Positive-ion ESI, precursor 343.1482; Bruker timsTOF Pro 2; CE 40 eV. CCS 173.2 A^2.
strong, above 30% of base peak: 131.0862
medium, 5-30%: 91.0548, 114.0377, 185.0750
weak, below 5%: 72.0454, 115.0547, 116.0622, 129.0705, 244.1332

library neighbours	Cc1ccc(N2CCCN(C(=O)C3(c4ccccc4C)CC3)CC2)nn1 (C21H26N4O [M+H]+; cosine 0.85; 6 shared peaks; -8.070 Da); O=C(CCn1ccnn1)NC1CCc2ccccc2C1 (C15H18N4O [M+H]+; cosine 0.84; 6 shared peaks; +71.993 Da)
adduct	[M+H]+
neutral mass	342.1402
candidate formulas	C19H22N2O2S (+2.1 ppm), C16H20F6O (-2.7 ppm), C17H24FO4P (+3.8 ppm); 66 CHNOPSFCl formulas within 10 ppm
formula	C19H22N2O2S
precursor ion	C19H23N2O2S+
fragments	185.0750 C8H13N2OS+; 131.0862 C10H11+; 114.0377 C5H8NS+
groups	amide; benzene ring; morpholine; thiazole
name	2-(4-methyl-1,3-thiazol-2-yl)-4-(1,2,3,4-tetrahydronaphthalene-1-carbonyl)morpholine
smiles	Cc1csc(C2CN(C(=O)C3CCCc4ccccc43)CCO2)n1
